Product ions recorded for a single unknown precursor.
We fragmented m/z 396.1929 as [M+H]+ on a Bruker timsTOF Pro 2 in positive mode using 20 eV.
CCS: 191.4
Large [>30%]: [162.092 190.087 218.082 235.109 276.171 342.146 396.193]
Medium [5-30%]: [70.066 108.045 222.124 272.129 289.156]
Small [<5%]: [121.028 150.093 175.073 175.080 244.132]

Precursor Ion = C22H26N3O4+
Diagnostic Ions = 70.066 = pyrrolinium (proline/pyrrolidine immonium)
Formula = C22H25N3O4
Groups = amide, phenol, benzene ring, pyridine, pyrrolidine
Smiles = O=C(NCc1ccc(OCC2CC2)nc1)C1CCCN1C(=O)c1ccccc1O
